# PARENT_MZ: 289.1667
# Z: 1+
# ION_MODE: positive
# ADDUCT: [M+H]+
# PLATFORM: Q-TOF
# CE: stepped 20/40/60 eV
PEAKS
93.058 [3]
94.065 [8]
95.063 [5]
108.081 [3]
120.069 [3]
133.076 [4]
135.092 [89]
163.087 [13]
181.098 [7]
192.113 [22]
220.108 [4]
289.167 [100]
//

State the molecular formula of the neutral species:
C15H20N4O2
Report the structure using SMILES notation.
Cn1ncc2c1CC(C(=O)N1CC(=O)N(C3CC3)C1)CC2
